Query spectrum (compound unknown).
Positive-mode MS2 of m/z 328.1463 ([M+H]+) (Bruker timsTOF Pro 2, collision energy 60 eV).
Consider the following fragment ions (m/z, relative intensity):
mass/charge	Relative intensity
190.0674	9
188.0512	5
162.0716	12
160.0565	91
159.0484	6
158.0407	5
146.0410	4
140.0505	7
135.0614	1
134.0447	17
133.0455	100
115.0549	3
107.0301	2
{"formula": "C18H18FN3O2", "smiles": "Fc1ccc2cc(C(=O)N3CCC4(CNC(=O)C4)C3)c(C)nc2c1"}
